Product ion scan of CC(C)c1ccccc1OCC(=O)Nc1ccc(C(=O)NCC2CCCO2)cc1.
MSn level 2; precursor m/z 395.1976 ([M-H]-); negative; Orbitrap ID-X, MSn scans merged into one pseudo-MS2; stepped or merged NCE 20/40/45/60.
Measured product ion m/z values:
(135.081 100) (220.098 22) (93.035 19) (395.197 17) (337.191 6) (132.045 5) (219.114 5) (92.051 5)
